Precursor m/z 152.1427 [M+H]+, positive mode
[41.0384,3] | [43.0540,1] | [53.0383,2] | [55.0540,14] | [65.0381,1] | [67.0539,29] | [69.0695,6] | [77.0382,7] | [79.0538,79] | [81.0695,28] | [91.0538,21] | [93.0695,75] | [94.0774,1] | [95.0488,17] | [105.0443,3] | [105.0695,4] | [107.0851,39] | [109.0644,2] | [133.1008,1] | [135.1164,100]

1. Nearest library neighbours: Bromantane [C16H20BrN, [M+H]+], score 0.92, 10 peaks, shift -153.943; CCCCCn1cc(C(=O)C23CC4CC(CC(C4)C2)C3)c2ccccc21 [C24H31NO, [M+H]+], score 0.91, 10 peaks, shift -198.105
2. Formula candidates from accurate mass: C10H17N (-4.5 ppm)
3. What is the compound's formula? C10H17N
4. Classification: Amines
5. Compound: amantadine
6. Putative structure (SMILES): NC12CC3CC(CC(C3)C1)C2
7. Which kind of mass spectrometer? Orbitrap ID-X
8. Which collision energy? NCE 60%
